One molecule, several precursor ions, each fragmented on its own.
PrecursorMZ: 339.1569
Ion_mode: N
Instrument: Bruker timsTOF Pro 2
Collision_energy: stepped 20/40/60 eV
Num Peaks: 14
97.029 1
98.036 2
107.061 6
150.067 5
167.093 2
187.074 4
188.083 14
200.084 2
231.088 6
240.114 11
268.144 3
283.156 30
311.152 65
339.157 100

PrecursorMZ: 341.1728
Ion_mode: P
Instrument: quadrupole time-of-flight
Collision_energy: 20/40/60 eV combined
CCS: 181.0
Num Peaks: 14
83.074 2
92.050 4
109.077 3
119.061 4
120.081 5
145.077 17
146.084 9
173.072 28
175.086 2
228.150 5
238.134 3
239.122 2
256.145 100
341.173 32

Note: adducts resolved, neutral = 340.1642 from 339.1569 as [M-H]-, 340.1655 from 341.1728 as [M+H]+.
formula	C17H20N6O2
fragments	from the [M+H]+ precursor, 256.145 C15H18N3O+, 228.150 C14H18N3+, 173.072 C10H9N2O+, 146.084 C9H10N2+, 145.077 C9H9N2+
smiles	Cc1ccc2nc(CN3CCCCC3c3nc(=O)[nH][nH]3)cc(=O)n2c1
name	5-[1-({7-methyl-4-oxo-4H-pyrido[1,2-a]pyrimidin-2-yl}methyl)piperidin-2-yl]-2,3-dihydro-1H-1,2,4-triazol-3-one
